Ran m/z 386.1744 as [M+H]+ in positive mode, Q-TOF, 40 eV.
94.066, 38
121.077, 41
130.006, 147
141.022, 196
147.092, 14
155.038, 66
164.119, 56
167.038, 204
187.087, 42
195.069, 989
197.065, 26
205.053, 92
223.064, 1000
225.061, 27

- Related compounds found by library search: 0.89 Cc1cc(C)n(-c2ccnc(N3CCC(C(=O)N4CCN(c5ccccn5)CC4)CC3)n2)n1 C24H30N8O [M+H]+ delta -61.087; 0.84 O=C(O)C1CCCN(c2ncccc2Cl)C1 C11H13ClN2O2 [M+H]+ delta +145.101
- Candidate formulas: C20H24ClN5O (+0.5 ppm), C17H27F4NO2S (-7.1 ppm), C20H29ClFNOS (+7.5 ppm), C19H25F2NO5 (-7.7 ppm); 81 CHNOPSFCl formulas within 10 ppm
- What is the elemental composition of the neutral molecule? C20H24ClN5O
- Note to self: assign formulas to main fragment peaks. 223.064 C11H12ClN2O+; 195.069 C10H12ClN2+; 167.038 C8H8ClN2+
- Identify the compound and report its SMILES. O=C(C1CCCN(c2ncccc2Cl)C1)N1CCN(c2ccccn2)CC1
